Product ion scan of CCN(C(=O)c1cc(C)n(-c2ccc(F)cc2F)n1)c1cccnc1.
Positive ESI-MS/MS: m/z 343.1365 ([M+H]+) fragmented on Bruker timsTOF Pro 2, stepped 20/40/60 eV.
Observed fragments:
Peak: 343.137, Intensity: 0.64 C18H17F2N4O+; Peak: 248.100, Intensity: 0.17 C13H12F2N3+; Peak: 221.054, Intensity: 1.00 C11H7F2N2O+; Peak: 220.069, Intensity: 0.81 C11H8F2N3+; Peak: 193.058, Intensity: 0.03 C10H7F2N2+; Peak: 178.035, Intensity: 0.22 C9H4F2N2+; Peak: 173.052, Intensity: 0.04; Peak: 166.047, Intensity: 0.06;
Peak: 154.045, Intensity: 0.04; Peak: 153.039, Intensity: 0.05; Peak: 152.032, Intensity: 0.09; Peak: 146.041, Intensity: 0.02
